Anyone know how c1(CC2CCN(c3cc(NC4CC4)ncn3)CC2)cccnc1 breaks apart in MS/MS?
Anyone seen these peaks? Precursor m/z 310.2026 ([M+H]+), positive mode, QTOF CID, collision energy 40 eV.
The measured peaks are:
149.084: 17 "C7H9N4+" / 161.084: 11 "C8H9N4+" / 163.100: 17 "C8H11N4+" / 164.106: 12 "C8H12N4+" / 176.109: 9 / 177.114: 10 "C9H13N4+" / 189.115: 12 "C10H13N4+" / 201.125: 7 "C12H15N3+" / 203.130: 23 "C11H15N4+" / 215.131: 9 "C12H15N4+" / 217.145: 18 "C12H17N4+" / 310.204: 100 "C18H24N5+"
CCS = 183.9
